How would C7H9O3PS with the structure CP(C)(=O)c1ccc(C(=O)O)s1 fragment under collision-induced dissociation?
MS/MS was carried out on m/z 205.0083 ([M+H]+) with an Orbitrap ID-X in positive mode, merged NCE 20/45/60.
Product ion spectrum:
above 30% of base peak: 95.025	110.990 [C5H3OS+]	205.008 [C7H10O3PS+]
5-30%: 47.004 [CH4P+]	48.984
